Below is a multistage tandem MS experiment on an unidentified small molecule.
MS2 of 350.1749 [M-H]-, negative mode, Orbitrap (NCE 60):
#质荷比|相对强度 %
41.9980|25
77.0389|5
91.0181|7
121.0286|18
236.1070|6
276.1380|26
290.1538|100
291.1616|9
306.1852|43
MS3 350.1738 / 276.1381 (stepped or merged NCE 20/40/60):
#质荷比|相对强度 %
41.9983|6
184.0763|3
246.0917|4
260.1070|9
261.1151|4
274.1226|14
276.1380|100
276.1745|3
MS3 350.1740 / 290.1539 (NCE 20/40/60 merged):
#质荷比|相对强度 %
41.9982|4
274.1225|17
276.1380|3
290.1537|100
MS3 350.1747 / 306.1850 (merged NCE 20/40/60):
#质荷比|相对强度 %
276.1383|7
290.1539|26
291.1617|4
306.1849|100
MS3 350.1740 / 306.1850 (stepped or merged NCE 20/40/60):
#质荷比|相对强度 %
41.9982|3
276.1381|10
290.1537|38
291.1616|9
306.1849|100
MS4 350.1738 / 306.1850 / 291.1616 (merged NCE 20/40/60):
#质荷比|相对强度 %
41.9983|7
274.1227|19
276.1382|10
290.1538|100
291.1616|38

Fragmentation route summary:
C22H24NO3-, minus C3H6O2 gives C19H18NO-
C22H24NO3-, minus C2H4O2 gives C20H20NO-
C22H24NO3-, minus CO2 gives C21H24NO-, minus CH3 gives C20H21NO-
Question: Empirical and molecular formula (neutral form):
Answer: C22H25NO3
Question: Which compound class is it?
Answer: Tetralins
Question: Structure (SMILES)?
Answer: CC1(C)CCC(C)(C)c2cc(NC(=O)c3ccc(C(=O)O)cc3)ccc21
Question: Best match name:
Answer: Tamibarotene
